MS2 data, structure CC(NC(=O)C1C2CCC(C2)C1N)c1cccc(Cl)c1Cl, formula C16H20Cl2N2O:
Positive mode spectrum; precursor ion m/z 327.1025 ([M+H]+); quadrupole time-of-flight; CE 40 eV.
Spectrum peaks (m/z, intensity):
217.120 (2.9%), 172.993 (100.0%) C8H7Cl2+, 138.093 (11.1%) C8H12NO+, 137.017 (18.0%) C8H6Cl+, 121.065 (4.4%) C8H9O+, 110.097 (3.4%) C7H12N+, 102.047 (3.6%) C8H6+, 95.086 (6.3%) C7H11+, 94.066 (4.2%) C6H8N+, 93.071 (6.8%) C7H9+, 72.045 (14.1%) C3H6NO+
